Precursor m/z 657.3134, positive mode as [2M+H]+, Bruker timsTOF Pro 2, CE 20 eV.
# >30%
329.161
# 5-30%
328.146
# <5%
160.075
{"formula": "C17H20N4O3", "smiles": "Cc1noc(C2CC(O)CN2C(=O)c2ccc3c(c2)N(C)CC3)n1"}
